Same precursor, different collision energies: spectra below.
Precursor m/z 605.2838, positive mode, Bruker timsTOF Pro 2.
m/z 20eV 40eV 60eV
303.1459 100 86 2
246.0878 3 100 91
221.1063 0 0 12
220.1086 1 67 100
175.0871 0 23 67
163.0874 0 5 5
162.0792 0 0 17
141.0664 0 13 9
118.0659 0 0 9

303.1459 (C15H19N4O3+) is most intense at low collision energy but is overtaken by 220.1086 (C11H14N3O2+) at high collision energy.
Which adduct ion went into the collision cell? [2M+H]+. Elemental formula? C15H18N4O3. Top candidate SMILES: CN1Cc2c(NCC(=O)NC(=O)NC3CC3)cccc2C1=O.
